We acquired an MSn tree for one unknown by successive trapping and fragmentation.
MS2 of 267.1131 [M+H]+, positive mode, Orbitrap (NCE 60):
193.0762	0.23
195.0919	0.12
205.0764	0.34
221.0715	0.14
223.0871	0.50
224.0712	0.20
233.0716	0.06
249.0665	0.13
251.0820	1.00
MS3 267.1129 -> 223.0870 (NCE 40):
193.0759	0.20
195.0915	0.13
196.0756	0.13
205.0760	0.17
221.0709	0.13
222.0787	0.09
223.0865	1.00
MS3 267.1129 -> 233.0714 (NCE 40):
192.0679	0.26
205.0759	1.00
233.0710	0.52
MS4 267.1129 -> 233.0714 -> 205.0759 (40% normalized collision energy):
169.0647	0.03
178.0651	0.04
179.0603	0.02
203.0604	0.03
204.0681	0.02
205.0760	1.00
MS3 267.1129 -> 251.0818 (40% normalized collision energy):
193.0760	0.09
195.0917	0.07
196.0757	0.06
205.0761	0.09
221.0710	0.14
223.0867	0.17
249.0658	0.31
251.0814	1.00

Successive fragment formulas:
C16H15N2O2+ -(C2H4O)-> C14H11N2O+
C16H15N2O2+ -(CH6O)-> C15H9N2O+ -(CO)-> C14H9N2+
C16H15N2O2+ -(CH4)-> C15H11N2O2+
- Which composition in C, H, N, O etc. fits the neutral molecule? C16H14N2O2
- Which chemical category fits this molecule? Benzenoids / Benzene and substituted derivatives
- Please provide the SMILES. COc1ccc(C=C(C#N)c2cccnc2)cc1OC
